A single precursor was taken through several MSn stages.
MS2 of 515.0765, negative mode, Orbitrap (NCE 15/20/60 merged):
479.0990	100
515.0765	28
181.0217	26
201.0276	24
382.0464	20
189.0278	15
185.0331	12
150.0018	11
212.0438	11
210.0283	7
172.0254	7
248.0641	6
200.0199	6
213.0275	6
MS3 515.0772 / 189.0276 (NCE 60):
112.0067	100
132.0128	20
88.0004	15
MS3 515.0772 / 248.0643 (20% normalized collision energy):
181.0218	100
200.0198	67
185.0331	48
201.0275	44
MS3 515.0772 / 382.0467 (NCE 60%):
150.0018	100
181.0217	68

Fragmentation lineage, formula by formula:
C21H19ClF3N4O4S-, minus C14H15ClN2O3S gives C7H4F3N2O-
Fragmented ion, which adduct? [M+Cl]-
Which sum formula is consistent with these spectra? C21H19F3N4O4S
Best-matching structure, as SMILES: Cc1cc(CSc2ccccc2C(=O)NCCNc2ccc(C(F)(F)F)cc2[N+](=O)[O-])on1
